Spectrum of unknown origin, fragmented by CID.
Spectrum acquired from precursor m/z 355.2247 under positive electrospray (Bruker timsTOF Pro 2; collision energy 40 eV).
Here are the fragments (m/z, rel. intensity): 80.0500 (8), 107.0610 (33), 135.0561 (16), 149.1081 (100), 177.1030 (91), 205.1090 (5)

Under [M+H]+, neutral M equals 355.2247 - 1.0073 = 354.2174 Da.
Candidates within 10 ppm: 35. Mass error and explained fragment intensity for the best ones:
C16H27FN6O2 -1.5 ppm, 100%
C19H26N6O +1.7 ppm, 100%
C18H30N2O5 +5.5 ppm, 100%
Fragments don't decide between C19H26N6O and C18H30N2O5 here. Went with C19H26N6O (+1.7 ppm, RDBE 10).
Given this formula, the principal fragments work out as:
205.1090 C10H13N4O+, loss of C9H14N2
177.1030 C10H13N2O+, loss of C9H14N4
149.1081 C9H13N2+, loss of C10H14N4O
135.0561 C7H7N2O+, loss of C12H20N4
107.0610 C6H7N2+, loss of C13H20N4O
80.0500 C5H6N+, loss of C14H21N5O
Product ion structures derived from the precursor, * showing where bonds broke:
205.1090 *C(=O)N1CCCC(c2ccnc(N)n2)C1
177.1030 *C(=O)c1cnn(CCC)c1C1CC1
149.1081 *c1cnn(CCC)c1C1CC1
80.0500 *C1CCCN(*)C1
Final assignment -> 4-[1-(5-cyclopropyl-1-propyl-1H-pyrazole-4-carbonyl)piperidin-3-yl]pyrimidin-2-amine, C19H26N6O, c1nn(CCC)c(C2CC2)c1C(=O)N1CCCC(c2ccnc(N)n2)C1
